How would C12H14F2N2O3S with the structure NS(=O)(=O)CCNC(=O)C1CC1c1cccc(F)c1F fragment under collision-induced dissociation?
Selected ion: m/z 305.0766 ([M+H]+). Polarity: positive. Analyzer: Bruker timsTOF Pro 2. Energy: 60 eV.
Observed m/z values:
# +++ [above 30% of base peak]
127.036 [C7H5F2+], 133.045 [C9H6F+], 143.030 [C10H4F+], 151.036 [C9H5F2+], 163.036 [C10H5F2+]
# ++ [5-30%]
123.023, 153.051 [C9H7F2+], 180.039 [C10H6F2O+]
Collision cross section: 166.0
